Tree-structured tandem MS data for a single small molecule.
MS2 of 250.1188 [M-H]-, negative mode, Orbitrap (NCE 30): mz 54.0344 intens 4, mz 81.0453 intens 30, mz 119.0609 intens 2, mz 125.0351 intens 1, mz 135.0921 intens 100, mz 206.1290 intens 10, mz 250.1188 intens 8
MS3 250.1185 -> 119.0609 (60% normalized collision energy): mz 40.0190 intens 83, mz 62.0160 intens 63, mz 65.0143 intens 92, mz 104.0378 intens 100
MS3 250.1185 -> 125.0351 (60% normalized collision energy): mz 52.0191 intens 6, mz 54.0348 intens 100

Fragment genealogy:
C12H16N3O3- -(C5H9NO3)-> C7H7N2-
1. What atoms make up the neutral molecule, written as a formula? C12H17N3O3
2. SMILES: CCN1C(=O)CCC(C(=O)O)C1c1ccnn1C
3. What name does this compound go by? rac-(2R,3R)-1-ethyl-2-(1-methyl-1H-pyrazol-5-yl)-6-oxopiperidine-3-carboxylic acid
